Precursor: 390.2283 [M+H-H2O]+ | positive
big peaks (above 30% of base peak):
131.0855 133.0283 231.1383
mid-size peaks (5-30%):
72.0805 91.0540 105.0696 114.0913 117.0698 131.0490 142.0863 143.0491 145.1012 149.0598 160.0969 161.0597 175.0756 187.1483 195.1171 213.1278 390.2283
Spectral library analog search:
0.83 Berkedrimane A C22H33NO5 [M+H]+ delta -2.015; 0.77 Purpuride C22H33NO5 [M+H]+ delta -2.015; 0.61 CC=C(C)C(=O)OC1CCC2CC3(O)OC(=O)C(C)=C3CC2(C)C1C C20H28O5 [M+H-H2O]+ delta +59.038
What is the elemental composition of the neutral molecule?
C22H33NO6
What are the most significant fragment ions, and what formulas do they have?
231.1383 C15H19O2+; 133.0283 C8H5O2+; 131.0855 C10H11+
Which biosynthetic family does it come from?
Terpenoids / Sesquiterpenoids
Substructures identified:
ester; lactone; amide; alcohol
What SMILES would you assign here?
CC(=O)NC(C(=O)OC1CCC(C)(C)C2CC=C3C(=O)OCC3(O)C12C)C(C)C
Structure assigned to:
Berkedrimane B
Organisms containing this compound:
Penicillium solitum
Instrument:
Orbitrap ID-X
Collision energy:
NCE 15/20/60 merged
